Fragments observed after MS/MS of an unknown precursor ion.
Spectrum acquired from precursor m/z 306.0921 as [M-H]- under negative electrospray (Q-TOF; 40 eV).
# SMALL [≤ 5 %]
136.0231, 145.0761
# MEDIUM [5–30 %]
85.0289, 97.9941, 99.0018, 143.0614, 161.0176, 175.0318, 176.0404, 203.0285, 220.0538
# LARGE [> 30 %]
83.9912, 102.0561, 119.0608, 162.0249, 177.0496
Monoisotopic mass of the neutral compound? 307.0991
Parent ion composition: C14H16N3O3S-
Fragmentation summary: 177.0496 C9H9N2S-; 119.0608 C7H7N2-; 102.0561 C4H8NO2-
What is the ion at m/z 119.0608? C7H7N2-
What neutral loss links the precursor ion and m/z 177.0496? C5H7NO3
Formula: C14H17N3O3S
DBE: 8
What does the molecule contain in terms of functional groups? carboxylic acid; amide; thiazole
Annotated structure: Cc1cc(C(=O)NC(C)(C)C(=O)O)c(C)n1-c1nccs1
